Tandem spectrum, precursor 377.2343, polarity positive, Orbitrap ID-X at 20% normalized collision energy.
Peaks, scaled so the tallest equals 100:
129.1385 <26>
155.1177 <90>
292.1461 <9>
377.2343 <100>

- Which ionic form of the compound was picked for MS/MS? [M+H]+
- Formula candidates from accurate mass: C20H29FN4O2 (-1.1 ppm), C21H33N2O2P (-2.5 ppm), C23H36S2 (+3.1 ppm); 19 CHNOPSFCl formulas within 5 ppm
- Proposed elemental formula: C20H29FN4O2
- Which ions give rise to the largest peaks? 292.1461 C15H19FN3O2+; 155.1177 C8H15N2O+; 129.1385 C7H17N2+
- Can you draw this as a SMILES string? O=C(NCCN1CCCCC1)NC1CCN(C(=O)c2ccccc2F)CC1
